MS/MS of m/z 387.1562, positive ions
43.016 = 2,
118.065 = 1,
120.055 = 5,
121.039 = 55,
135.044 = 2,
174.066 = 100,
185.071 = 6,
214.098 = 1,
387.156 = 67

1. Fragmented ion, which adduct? [M+H]+
2. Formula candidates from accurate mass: C21H18N6O2 (-0.5 ppm), C16H29F2O4PS (-0.8 ppm), C19H27ClO6 (-1.8 ppm), C23H27ClOS (+4.7 ppm); 60 CHNOPSFCl formulas within 5 ppm
3. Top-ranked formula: C21H18N6O2
4. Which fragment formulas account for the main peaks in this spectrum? 185.071 C11H9N2O+, 174.066 C9H8N3O+, 121.039 C6H5N2O+
5. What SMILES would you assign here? Cc1c(C(=O)N2CC(c3nc(-c4ccncc4)no3)C2)cnn1-c1ccccc1
6. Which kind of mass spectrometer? Orbitrap ID-X
7. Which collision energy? stepped or merged NCE 20/45/60
